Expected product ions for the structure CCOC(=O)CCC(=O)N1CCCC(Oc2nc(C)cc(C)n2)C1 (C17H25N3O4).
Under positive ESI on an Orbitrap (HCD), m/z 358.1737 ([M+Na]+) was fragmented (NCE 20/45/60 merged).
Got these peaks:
strong (>30%): 358.173
medium (5-30%): 84.080 147.052 234.110
weak (<5%): 101.023 212.128
